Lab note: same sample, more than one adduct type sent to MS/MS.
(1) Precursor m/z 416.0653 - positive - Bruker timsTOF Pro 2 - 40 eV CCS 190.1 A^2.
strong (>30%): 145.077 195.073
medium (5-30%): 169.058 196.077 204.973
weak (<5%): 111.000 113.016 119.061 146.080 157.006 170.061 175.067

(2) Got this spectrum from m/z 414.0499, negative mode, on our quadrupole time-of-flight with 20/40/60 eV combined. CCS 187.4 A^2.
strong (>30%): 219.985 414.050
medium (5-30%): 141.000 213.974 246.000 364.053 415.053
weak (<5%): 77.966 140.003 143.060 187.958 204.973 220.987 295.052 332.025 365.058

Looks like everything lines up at 415.0580 from 416.0653 as [M+H]+, 415.0572 from 414.0499 as [M-H]- neutral.
Formula: C17H16ClF2N3O3S. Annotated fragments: from the [M+H]+ precursor, 204.973 C7H6ClO3S+; 195.073 C10H9F2N2+; 169.058 C8H7F2N2+; 145.077 C9H9N2+. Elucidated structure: COc1cc(Cl)ccc1S(=O)(=O)NC(C)c1nc2ccccc2n1C(F)F.
